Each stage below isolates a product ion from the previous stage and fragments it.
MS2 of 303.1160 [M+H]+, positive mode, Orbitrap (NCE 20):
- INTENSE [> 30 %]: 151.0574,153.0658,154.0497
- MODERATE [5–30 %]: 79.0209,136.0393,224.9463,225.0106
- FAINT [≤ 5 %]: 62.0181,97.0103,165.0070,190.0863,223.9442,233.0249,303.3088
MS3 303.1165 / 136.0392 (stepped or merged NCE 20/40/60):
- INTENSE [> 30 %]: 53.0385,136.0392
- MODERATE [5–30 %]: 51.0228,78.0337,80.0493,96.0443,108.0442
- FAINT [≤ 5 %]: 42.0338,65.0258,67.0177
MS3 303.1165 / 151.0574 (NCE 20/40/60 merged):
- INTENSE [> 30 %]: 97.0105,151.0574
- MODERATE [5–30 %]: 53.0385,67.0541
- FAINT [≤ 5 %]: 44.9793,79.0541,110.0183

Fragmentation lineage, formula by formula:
C16H19N2O2S+, minus C9H13NS gives C7H6NO2+
C16H19N2O2S+, minus C7H8N2O2 gives C9H11S+
Which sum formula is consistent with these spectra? C16H18N2O2S
SMILES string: C1CCC(NC(=O)c2cccn(C)c2=O)(c2cccs2)C1
